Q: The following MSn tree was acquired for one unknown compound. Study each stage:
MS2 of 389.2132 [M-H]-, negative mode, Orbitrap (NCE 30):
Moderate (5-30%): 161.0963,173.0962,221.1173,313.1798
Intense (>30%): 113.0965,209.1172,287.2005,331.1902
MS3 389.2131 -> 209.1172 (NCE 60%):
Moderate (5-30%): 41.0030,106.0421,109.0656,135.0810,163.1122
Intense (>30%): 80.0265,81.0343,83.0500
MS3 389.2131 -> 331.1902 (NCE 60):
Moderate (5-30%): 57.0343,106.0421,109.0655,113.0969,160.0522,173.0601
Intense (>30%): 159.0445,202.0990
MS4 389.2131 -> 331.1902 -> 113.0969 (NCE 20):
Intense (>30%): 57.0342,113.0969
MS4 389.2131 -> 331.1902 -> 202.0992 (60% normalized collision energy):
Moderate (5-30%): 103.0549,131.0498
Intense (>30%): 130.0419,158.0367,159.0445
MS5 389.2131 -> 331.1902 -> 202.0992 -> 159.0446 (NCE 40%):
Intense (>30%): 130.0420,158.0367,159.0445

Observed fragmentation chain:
C20H31F2O5- -(C8H14F2O2)-> C12H17O3-
C20H31F2O5- -(F2H4O)-> C20H27O4- -(C13H14O3)-> C7H13O-
C20H31F2O5- -(F2H4O)-> C20H27O4- -(C7H13O2)-> C13H14O2- -(C3H7)-> C10H7O2-
Formula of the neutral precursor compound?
C20H32F2O5
What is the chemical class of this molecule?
Fatty Acyls / Eicosanoids
Top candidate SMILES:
CCCCC(F)(F)C(=O)CCC1C(O)CC(=O)C1CCCCCCC(=O)O
What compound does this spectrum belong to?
Prostan-1-oic acid, 16,16-difluoro-11-hydroxy-9,15-dioxo-, (11alpha)-
